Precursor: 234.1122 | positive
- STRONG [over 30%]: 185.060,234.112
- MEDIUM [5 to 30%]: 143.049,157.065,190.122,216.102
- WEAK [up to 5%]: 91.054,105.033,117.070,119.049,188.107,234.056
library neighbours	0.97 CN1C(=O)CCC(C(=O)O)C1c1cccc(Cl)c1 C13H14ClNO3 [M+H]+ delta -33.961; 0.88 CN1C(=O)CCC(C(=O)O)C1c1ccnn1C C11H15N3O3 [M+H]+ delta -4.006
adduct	[M+H]+
candidate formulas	C11H17F2NS (-0.2 ppm), C13H15NO3 (-1.2 ppm), C7H16N5O2P (+3.3 ppm), C6H15N7OS (-4.1 ppm), C8H15F4NO2 (+4.4 ppm); 6 CHNOPSFCl formulas within 5 ppm
formula	C13H15NO3
neutral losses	H2O (water) to 216.102
class	Organoheterocyclic compounds > Piperidines
smiles	CN1C(=O)CCC(C(=O)O)C1c1ccccc1
name	1-methyl-6-oxo-2-phenylpiperidine-3-carboxylic acid
instrument	Orbitrap ID-X
collision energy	NCE 20
